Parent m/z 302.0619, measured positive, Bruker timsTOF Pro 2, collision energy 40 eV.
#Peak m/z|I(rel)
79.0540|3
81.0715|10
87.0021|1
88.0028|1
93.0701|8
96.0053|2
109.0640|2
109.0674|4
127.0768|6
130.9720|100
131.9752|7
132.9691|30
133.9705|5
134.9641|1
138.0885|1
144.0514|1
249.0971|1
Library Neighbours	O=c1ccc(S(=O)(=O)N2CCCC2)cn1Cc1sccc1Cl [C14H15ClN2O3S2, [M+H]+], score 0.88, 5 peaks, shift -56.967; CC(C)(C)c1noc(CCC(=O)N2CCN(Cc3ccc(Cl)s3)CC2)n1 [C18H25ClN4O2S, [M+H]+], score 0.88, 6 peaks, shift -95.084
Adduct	[M+H]+
Formula	C13H16ClNO3S
Fragments	130.9720 C5H4ClS+; 127.0768 C7H11O2+; 93.0701 C7H9+; 81.0715 C6H9+
Smiles	C1(C(=O)NCc2ccc(Cl)s2)CCC(C(=O)O)CC1
